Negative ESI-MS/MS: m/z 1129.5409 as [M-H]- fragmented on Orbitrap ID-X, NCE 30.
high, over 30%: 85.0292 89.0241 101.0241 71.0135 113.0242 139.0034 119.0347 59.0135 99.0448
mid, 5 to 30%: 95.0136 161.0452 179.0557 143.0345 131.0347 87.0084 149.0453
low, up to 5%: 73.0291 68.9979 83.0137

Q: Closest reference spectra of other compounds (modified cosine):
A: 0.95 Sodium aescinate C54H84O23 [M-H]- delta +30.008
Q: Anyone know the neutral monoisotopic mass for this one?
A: 1130.5509
Q: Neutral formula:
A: C55H86O24
Q: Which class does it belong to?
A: Terpene glycosides
Q: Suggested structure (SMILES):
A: CC=C(C)C(=O)OC1C(O)C2(COC(C)=O)C(O)CC3(C)C(=CCC4C5(C)CCC(OC6OC(C(=O)O)C(OC7OC(CO)C(O)C(O)C7O)C(O)C6OC6OC(CO)C(O)C(O)C6O)C(C)(CO)C5CCC43C)C2CC1(C)C
Q: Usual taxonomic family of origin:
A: Sapindaceae
